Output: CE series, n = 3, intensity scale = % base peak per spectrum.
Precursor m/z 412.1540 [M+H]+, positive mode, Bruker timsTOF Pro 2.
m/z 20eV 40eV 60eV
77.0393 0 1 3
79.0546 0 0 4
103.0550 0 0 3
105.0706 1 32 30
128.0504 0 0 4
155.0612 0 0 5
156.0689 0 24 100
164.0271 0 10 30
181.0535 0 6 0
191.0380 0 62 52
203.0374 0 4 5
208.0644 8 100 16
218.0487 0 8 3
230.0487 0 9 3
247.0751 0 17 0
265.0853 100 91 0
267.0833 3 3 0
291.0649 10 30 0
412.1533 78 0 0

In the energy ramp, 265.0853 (C12H14ClN4O+) starts as the base peak and 156.0689 (C10H8N2+) ends as it.
fragments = 291.0649 C13H12ClN4O2+; 265.0853 C12H14ClN4O+; 208.0644 C10H11ClN3+; 191.0380 C10H8ClN2+; 164.0271 C9H7ClN+; 156.0689 C10H8N2+; 105.0706 C8H9+
formula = C21H22ClN5O2
smiles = c1(CNC(=O)CNC(=O)NCc2ccc(C)cc2)c(Cl)cccc1-n1ccnc1
